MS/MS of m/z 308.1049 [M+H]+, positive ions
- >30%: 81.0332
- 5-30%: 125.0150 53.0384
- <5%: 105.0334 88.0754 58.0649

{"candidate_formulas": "C16H18ClNO3 (+0.3 ppm), C15H18NO4P (+0.9 ppm), C10H21F3NO2PS (-2.1 ppm), C17H13F4N (-2.6 ppm); 24 CHNOPSFCl formulas within 5 ppm", "formula": "C16H18ClNO3", "fragments": "125.0150 C7H6Cl+; 81.0332 C5H5O+; 53.0384 C4H5+", "smiles": "COCCN(Cc1ccoc1)C(=O)Cc1ccccc1Cl", "instrument": "Orbitrap ID-X", "collision_energy": "60% (normalized)"}
